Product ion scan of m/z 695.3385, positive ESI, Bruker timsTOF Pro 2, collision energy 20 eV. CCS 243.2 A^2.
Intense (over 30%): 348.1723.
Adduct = [2M+H]+
Formula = C18H22FN3O3
Fragments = 348.1723 C18H23FN3O3+
